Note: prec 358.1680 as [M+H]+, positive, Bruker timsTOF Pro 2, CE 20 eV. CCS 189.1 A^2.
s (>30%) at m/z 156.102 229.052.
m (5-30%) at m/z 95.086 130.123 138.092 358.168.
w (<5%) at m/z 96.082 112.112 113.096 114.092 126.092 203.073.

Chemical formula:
C18H20FN5O2
Contained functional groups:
alcohol; nitrile; urea; benzene ring; piperidine; pyrazole; aryl fluoride
Propose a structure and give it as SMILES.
N#Cc1c(F)cccc1-n1ccc(NC(=O)N2CCC(CCO)CC2)n1
